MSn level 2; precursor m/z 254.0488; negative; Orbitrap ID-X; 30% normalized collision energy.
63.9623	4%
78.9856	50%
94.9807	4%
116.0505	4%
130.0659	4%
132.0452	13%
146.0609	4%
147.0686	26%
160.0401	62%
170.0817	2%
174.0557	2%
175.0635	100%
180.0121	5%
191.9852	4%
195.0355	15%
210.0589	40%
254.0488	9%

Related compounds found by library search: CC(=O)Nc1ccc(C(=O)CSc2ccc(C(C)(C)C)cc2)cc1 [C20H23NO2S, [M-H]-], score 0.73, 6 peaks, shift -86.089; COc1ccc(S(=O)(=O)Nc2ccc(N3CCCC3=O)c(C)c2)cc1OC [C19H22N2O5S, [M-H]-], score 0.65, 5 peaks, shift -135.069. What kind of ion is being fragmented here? [M-H]-. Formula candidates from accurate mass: C9H15F2NOS2 (-0.9 ppm), C6H14ClN5O2S (+1.6 ppm), C11H13NO4S (-1.8 ppm), C12H14FNS2 (+3.6 ppm); 9 CHNOPSFCl formulas within 5 ppm. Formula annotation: C11H13NO4S. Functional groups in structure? carboxylic acid, aniline nitrogen, sulfonamide, benzene ring. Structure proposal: CC1Cc2cc(C(=O)O)ccc2N1S(C)(=O)=O.
